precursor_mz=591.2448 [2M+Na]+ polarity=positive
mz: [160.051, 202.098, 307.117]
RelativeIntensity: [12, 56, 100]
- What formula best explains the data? C15H16N4O2
- Fragment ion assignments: 307.117 C15H16N4NaO2+; 202.098 C11H12N3O+; 160.051 C8H6N3O+
- Elucidated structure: CCCn1c(NC(=O)c2cc(C)on2)nc2ccccc21
- Instrument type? Bruker timsTOF Pro 2
- Which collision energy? 20/40/60 eV combined
- Collision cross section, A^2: 258.4
